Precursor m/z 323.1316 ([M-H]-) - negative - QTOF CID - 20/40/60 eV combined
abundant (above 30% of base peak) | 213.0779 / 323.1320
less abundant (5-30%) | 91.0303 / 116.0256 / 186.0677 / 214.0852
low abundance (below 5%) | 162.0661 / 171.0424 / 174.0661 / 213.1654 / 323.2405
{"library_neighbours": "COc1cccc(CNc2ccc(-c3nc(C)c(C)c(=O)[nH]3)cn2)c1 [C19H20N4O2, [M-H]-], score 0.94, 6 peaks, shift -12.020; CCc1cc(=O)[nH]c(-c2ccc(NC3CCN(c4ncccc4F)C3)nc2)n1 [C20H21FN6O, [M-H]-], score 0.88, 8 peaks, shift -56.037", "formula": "C18H17FN4O", "precursor_ion": "C18H16FN4O-", "smiles": "CCc1cc(=O)[nH]c(-c2ccc(NCc3ccc(F)cc3)nc2)n1"}
